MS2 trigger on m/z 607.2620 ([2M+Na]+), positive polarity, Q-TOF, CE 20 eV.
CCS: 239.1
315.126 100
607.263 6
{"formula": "C14H20N4OS", "precursor_ion": "C28H40N8NaO2S2+", "fragments": "315.126 C14H20N4NaOS+"}
